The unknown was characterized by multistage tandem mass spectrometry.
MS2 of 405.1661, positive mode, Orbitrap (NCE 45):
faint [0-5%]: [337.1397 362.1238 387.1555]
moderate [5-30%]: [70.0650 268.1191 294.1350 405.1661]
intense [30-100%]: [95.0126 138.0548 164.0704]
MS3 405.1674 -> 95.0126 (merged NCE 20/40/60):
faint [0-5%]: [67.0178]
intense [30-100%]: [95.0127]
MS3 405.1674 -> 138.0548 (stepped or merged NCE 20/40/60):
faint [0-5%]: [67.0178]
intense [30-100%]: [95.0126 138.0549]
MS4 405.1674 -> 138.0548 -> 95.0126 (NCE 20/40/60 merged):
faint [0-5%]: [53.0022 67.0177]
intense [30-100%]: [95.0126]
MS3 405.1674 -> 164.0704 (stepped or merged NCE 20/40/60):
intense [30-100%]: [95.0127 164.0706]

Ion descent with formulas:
C21H21N6O3+ -(C16H18N6O)-> C5H3O2+
C21H21N6O3+ -(C14H13N5O)-> C7H8NO2+ -(C2H5N)-> C5H3O2+
C21H21N6O3+ -(C12H11N5O)-> C9H10NO2+
ADDUCT	[M+H]+
FORMULA	C21H20N6O3
SMILES	C1CN(c2ncnc3c2cnn3-c2ccc(OC)cc2)CCN1C(=O)c1ccco1
